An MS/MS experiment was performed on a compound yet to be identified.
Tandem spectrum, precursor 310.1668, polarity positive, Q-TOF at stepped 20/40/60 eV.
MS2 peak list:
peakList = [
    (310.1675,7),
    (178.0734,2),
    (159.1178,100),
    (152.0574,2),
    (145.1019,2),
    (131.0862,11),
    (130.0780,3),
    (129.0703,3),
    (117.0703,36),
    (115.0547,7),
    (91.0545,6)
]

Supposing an [M+H]+ ion, M works out to 310.1668 - 1.0073 = 309.1595 Da.
Elemental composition C17H19N5O (+1.8 ppm, RDBE 11), picked from 21 formulas within 10 ppm.
Main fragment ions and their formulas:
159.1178 C12H15+, loss of C5H5N5O
131.0862 C10H11+, loss of C7H9N5O
117.0703 C9H9+, loss of C8H11N5O
115.0547 C9H7+, loss of C8H13N5O
91.0545 C7H7+, loss of C10H13N5O; benzyl/tropylium
Fragment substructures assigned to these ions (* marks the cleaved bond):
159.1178 *C(C)c1ccc2c(c1)CCCC2
131.0862 *c1ccc2c(c1)CCCC2
These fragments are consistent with 2-(3-cyano-4H-1,2,4-triazol-4-yl)-N-[1-(5,6,7,8-tetrahydronaphthalen-2-yl)ethyl]acetamide, C17H19N5O (CC(NC(=O)Cn1cnnc1C#N)c1ccc2c(c1)CCCC2).
